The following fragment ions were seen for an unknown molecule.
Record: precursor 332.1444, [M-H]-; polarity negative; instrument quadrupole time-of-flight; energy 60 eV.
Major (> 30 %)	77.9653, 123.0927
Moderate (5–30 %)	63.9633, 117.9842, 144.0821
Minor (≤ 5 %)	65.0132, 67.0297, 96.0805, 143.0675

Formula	C17H23N3O2S
Smiles	Cc1ccc2c(c1)CCC2NS(=O)(=O)c1cnn(CC(C)C)c1
Name	N-(5-methyl-2,3-dihydro-1H-inden-1-yl)-1-(2-methylpropyl)-1H-pyrazole-4-sulfonamide
